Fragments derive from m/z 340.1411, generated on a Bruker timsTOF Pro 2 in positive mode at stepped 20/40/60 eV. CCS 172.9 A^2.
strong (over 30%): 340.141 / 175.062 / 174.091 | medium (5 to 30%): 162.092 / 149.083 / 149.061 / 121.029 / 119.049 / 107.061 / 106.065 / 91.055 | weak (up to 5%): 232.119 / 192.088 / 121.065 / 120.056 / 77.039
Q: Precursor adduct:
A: [M+H]+
Q: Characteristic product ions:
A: 77.039 = phenyl
Q: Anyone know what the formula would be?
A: C17H17N5O3
Q: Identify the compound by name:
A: N-[(2,3-dihydro-1,4-benzodioxin-2-yl)methyl]-5,7-dimethyl-[1,2,4]triazolo[1,5-a]pyrimidine-2-carboxamide
Q: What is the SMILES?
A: Cc1cc(C)n2nc(C(=O)NCC3COc4ccccc4O3)nc2n1
